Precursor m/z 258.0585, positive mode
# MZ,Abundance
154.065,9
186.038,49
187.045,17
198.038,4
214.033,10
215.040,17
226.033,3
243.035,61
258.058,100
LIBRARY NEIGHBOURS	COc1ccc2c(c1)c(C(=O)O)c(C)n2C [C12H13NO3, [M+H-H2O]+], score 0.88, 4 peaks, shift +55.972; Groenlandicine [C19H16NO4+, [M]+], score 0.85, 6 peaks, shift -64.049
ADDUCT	[M+H]+
NEUTRAL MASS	257.0510
FORMULA	C14H11NO2S
CLASS	Methoxyphenols
SMILES	COc1cc(-c2nc3ccccc3s2)ccc1O
INSTRUMENT	Orbitrap ID-X
COLLISION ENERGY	stepped or merged NCE 20/45/60
